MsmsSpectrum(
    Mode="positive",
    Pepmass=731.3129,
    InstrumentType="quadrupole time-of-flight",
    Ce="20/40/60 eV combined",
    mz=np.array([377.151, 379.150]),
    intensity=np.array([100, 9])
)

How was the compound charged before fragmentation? [2M+Na]+. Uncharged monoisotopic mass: 354.1613. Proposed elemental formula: C17H26N2O4S.
